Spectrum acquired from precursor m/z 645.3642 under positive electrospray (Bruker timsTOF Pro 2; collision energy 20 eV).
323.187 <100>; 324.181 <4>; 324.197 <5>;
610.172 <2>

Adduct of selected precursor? [2M+H]+. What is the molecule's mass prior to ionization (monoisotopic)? 322.1794. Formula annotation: C19H22N4O. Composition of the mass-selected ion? C38H45N8O2+. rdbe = 11.
